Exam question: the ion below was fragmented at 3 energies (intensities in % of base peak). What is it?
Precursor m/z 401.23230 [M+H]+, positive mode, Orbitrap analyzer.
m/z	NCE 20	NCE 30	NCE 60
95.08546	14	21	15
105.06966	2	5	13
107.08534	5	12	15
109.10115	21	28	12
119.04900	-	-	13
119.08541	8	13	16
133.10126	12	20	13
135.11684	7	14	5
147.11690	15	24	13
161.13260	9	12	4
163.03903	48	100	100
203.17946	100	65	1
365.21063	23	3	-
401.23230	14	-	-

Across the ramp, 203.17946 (C15H23+) is the base peak at the low end and 163.03903 (C9H7O3+) at the high end.
fragments	365.21063 C24H29O3+; 203.17946 C15H23+; 163.03903 C9H7O3+; 161.13260 C12H17+; 147.11690 C11H15+; 135.11684 C10H15+; 133.10126 C10H13+; 119.08541 C9H11+
formula	C24H32O5
class	Coumarins and derivatives
name	7-[(2,6-dihydroxy-2,5,5,8a-tetramethyl-3,4,4a,6,7,8-hexahydro-1H-naphthalen-1-yl)methoxy]chromen-2-one
smiles	CC1(O)CCC2C(C)(C)C(O)CCC2(C)C1COc1ccc2ccc(=O)oc2c1
